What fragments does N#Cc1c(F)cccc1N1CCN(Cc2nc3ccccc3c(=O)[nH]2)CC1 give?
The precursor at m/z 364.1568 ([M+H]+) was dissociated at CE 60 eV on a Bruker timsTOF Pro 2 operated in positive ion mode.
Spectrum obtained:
147.0359	100	C8H4FN2+
175.0672	97	C10H8FN2+
203.0856	36
148.0563	20	C9H7FN+
188.0625	16	C10H7FN3+
202.0788	13	C11H9FN3+
163.0670	12	C9H8FN2+
149.0527	10	C8H6FN2+
127.0296	7	C8H3N2+
70.0655	7	C4H8N+
218.1090	7	C12H13FN3+
187.0670	7	C11H8FN2+
